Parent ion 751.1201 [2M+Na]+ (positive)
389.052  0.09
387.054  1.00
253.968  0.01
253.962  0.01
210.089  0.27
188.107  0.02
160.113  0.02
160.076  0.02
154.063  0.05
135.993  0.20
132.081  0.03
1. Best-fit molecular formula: C17H17ClN2O3S
2. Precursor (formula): C34H34Cl2N4NaO6S2+
3. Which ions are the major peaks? 135.993 C5H4ClNNa+
4. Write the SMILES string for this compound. O=S(=O)(c1ncccc1Cl)C(C)C(=O)N1CCCc2ccccc21
5. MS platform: Bruker timsTOF Pro 2
6. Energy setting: 60 eV
7. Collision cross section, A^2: 256.9
